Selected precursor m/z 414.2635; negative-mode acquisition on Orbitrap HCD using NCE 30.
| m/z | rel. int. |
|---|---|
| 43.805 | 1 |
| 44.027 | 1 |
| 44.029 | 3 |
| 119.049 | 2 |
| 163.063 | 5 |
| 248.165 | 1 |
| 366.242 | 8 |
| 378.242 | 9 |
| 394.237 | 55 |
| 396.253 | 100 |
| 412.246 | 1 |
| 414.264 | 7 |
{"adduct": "[M-H]-", "formula": "C25H37NO4", "precursor_ion": "C25H36NO4-", "fragments": "396.253 C25H34NO3-; 378.242 C25H32NO2-; 366.242 C24H32NO2-", "class": "Benzene and substituted derivatives / Benzyl alcohols", "groups": "phenol; alcohol; secondary amine; benzene ring", "smiles": "OC(CNCCCCCCOCCCCc1ccccc1)c1ccc(O)c(CO)c1", "name": "salmeterol"}
